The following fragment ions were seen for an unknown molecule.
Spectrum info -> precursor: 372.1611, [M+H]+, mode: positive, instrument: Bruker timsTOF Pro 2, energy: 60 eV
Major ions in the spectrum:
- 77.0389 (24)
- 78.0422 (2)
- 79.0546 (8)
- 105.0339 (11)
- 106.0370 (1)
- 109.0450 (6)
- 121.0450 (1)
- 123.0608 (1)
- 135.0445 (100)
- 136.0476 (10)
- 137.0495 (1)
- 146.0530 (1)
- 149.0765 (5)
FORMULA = C21H22FNO4
SMILES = N(C)(Cc1ccc2c(c1)OCO2)C(=O)C1(c2cccc(F)c2)CCOCC1
